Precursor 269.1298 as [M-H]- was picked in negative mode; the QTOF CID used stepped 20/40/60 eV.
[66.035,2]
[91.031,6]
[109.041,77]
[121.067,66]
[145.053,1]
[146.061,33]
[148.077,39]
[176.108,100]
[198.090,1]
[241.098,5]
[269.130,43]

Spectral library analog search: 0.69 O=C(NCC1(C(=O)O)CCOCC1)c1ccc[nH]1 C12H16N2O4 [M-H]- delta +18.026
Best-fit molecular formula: C16H18N2O2
Precursor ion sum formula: C16H17N2O2-
In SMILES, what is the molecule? Cc1cc(C)c2c(c1)C(NC(=O)c1ccc[nH]1)CCO2
